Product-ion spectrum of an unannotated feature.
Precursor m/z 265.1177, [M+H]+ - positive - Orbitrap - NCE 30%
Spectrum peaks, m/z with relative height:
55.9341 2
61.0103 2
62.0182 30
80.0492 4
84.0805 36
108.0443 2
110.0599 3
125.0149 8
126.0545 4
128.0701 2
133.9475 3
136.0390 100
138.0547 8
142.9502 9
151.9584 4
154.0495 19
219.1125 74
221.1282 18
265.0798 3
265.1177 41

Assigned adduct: [M+H]+. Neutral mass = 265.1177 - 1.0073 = 264.1104 Da.
Candidate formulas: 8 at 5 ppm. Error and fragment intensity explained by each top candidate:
C8H17ClN6O2 +1.0 ppm, 15%
C11H18F2N2OS -1.4 ppm, 29%
C7H17N6O3P +1.7 ppm, 26%
C13H16N2O4 -2.2 ppm, 82%
C14H17FN2S +2.9 ppm, 22%
Evidence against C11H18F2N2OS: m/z 136.0390 is matched only by C7H6NO2+ from C13H16N2O4.
Taking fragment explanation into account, C13H16N2O4 ranks highest (-2.2 ppm; RDBE 7).
Explaining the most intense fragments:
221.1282 C12H17N2O2+, loss of carbon dioxide (CO2)
219.1125 C12H15N2O2+, loss of formic acid (or H2O + CO) (CH2O2)
154.0495 C7H8NO3+, loss of C6H9NO
136.0390 C7H6NO2+, loss of C6H11NO2
84.0805 C5H10N+, loss of C8H7NO4; tetrahydropyridinium (piperidine type)
Likely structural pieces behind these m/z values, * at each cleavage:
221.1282 *C1CCCCN1C(=O)c1ccn(C)c(=O)c1
219.1125 *C1CCCCN1C(=O)c1ccn(C)c(=O)c1
154.0495 *C(=O)N1CCCCC1C(=O)O
136.0390 *C(=O)c1ccn(C)c(=O)c1
This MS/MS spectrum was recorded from c1cc(C(=O)N2CCCCC2C(=O)O)cc(=O)n1C, which has the formula C13H16N2O4.
